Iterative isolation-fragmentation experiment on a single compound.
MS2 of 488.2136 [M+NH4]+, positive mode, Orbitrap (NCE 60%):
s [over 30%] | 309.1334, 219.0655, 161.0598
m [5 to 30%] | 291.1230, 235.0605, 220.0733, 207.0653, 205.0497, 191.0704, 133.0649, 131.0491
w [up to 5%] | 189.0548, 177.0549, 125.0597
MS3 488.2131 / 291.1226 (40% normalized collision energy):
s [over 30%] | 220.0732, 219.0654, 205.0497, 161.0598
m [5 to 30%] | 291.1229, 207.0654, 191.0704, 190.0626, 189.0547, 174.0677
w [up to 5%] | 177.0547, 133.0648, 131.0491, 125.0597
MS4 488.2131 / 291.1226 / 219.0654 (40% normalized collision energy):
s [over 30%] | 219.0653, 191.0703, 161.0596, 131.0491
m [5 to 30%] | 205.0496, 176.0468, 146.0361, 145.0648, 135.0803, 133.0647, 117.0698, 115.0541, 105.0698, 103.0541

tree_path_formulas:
C22H34NO11+, minus C6H15NO6 gives C16H19O5+, minus C4H8O gives C12H11O4+
1. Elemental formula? C22H30O11
2. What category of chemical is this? Fatty Acyls / Fatty acyl glycosides
3. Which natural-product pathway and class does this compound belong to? Shikimates and Phenylpropanoids / Coumarins / Simple coumarins
4. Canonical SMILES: COc1cc2oc(=O)ccc2c(OC)c1CC(O)C(C)(C)OC1OC(CO)C(O)C(O)C1O
5. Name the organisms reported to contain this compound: Toddalia asiatica
